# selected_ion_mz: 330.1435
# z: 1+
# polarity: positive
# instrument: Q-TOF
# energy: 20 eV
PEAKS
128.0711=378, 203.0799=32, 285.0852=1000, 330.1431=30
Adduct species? [M+H]+. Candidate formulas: C12H20ClN7O2 (-1.4 ppm), C11H24ClN3O6 (+2.6 ppm), C15H18F3N3O2 (+3.4 ppm), C12H22F3N3O2S (-6.9 ppm); 47 CHNOPSFCl formulas within 10 ppm. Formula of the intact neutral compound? C15H18F3N3O2. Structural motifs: amide, pyridine, trifluoromethyl. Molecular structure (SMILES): c12cc(C(F)(F)F)cnc1CCN(C(=O)CCC(=O)NCC)C2.
